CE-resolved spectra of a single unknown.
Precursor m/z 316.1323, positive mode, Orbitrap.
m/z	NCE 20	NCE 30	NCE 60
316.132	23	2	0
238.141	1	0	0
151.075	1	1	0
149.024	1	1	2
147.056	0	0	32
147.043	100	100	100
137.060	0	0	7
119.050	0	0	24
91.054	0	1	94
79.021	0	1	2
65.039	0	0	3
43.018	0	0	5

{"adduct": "[M+H]+", "fragments": "119.050 C8H7O+; 91.054 C7H7+", "formula": "C21H17NO2", "smiles": "CC(=O)c1ccc(C(=O)Nc2ccccc2-c2ccccc2)cc1", "name": "4-acetyl-N-(biphenyl-2-yl)benzamide"}
